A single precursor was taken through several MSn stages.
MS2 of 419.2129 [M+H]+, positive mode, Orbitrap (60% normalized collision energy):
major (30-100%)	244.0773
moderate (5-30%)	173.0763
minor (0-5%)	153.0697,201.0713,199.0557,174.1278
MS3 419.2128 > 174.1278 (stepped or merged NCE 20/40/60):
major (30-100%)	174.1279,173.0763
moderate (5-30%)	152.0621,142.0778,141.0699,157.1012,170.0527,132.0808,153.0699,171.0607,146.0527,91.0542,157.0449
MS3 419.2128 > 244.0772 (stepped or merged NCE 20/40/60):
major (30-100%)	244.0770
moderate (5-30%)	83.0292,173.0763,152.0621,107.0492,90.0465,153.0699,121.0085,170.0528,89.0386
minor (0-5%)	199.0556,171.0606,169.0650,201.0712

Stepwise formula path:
C26H28FN2O2+ -(C14H12FNO2)-> C12H16N+
C26H28FN2O2+ -(C12H17N)-> C14H11FNO2+
Question: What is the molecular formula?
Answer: C26H27FN2O2
Question: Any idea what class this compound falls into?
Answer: Benzenoids > Benzene and substituted derivatives > Diphenylethers
Question: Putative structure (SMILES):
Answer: Cc1cc(C)cc(C2CCCN2Cc2ccc(Oc3ccc(C(N)=O)cc3F)cc2)c1
Question: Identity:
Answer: Aticaprant
